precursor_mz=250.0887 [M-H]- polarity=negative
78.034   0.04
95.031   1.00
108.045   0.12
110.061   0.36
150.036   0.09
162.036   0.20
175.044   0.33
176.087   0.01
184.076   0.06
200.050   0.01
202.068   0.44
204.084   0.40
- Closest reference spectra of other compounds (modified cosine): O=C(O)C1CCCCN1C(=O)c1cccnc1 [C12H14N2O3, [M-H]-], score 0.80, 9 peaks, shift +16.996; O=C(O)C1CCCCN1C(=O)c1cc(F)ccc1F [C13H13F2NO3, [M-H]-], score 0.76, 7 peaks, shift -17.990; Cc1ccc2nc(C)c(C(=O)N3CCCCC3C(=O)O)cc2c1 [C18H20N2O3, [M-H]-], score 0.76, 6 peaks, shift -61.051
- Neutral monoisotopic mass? 251.0958
- Which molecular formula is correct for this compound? C13H14FNO3
- Structure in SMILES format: O=C(O)C1CCCCN1C(=O)c1ccc(F)cc1
- Which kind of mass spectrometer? Bruker timsTOF Pro 2
- Energy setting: 40 eV
- CCS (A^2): 157.0
